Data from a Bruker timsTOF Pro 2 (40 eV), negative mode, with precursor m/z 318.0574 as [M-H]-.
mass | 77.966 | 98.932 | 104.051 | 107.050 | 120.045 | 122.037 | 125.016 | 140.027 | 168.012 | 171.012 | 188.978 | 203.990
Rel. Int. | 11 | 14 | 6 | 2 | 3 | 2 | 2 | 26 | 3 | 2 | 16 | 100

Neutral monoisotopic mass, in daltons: 319.0645
Q: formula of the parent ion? C13H17ClNO4S-
Fragment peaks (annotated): 203.990 C7H7ClNO2S-, 188.978 C7H6ClO2S-, 168.012 C7H6NO2S-, 77.966 NO2S-
State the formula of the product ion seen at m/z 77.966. NO2S-
Mass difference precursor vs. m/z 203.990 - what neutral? C6H10O2
Best-fit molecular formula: C13H18ClNO4S
Rings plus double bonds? 5
Functional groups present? carboxylic acid; sulfonamide; benzene ring; aryl chloride
Molecular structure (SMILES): c1cc(C)c(Cl)c(S(=O)(=O)NC(CC(C)C)C(=O)O)c1
Exam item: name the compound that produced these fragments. (2S)-2-(2-chloro-3-methylbenzenesulfonamido)-4-methylpentanoic acid
